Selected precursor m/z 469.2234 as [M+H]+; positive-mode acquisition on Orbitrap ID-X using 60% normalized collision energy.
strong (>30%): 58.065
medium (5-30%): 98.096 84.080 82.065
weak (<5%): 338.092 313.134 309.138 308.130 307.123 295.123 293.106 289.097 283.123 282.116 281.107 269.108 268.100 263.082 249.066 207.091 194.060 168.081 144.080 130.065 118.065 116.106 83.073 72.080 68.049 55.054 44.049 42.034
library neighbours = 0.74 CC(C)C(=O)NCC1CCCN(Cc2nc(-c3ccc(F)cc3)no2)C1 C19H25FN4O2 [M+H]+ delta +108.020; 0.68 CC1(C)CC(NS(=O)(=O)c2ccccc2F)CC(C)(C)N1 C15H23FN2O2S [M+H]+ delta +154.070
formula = C28H28N4O3
class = Phenylpropanoids and polyketides / Macrolactams
smiles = CN(C)CC1CCn2cc(c3ccccc32)C2=C(C(=O)NC2=O)c2cn(c3ccccc23)CCO1
name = Ruboxistaurin
